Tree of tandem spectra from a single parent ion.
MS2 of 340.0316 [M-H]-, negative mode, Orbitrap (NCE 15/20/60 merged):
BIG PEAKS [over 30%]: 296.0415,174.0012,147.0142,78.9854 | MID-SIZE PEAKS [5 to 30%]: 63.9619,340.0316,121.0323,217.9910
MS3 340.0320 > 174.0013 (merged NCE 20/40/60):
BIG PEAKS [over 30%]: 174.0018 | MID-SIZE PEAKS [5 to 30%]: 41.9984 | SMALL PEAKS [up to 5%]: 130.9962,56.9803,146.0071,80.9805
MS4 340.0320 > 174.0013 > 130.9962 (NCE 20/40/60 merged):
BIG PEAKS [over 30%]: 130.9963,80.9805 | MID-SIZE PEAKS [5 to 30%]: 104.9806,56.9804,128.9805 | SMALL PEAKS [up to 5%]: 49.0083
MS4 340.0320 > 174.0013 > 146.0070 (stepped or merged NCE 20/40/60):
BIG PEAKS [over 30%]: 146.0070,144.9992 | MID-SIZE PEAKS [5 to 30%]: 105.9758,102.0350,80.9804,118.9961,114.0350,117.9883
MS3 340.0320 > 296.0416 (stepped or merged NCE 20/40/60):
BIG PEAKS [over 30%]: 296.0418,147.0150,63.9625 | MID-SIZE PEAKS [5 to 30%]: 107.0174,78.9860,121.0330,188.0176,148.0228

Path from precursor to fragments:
C14H14NO5S2- -(C5H10O4S)-> C9H4NOS- -(CHNO)-> C8H3S-
C14H14NO5S2- -(C5H10O4S)-> C9H4NOS- -(CO)-> C8H4NS-
C14H14NO5S2- -(CO2)-> C13H14NO3S2-
1. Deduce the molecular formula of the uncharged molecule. C14H15NO5S2
2. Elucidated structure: CC(C)S(=O)(=O)CC(=O)Nc1ccc2sc(C(=O)O)cc2c1
